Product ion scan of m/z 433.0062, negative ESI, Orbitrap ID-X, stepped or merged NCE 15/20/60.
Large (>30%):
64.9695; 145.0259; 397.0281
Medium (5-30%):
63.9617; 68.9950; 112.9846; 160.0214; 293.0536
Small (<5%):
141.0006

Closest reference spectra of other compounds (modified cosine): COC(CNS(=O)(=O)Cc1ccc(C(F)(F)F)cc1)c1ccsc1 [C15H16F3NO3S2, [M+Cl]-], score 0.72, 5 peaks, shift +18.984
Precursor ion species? [M+Cl]-
Monoisotopic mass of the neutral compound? 398.0371
What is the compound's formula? C17H13F3N2O2S2
Major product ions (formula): 397.0281 C17H12F3N2O2S2-
Structure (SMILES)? O=S(=O)(NCc1ccnc(-c2ccsc2)c1)c1ccccc1C(F)(F)F
